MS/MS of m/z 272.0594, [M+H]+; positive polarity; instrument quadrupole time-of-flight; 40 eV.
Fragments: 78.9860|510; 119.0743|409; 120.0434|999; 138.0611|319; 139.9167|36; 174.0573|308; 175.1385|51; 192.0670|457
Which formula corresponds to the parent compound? C11H13NO5S. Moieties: carboxylic acid; amide; sulfone; benzene ring. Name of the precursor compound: 3-(2-methanesulfonylpropanamido)benzoic acid. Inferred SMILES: c1(NC(=O)C(C)S(C)(=O)=O)cccc(C(=O)O)c1.
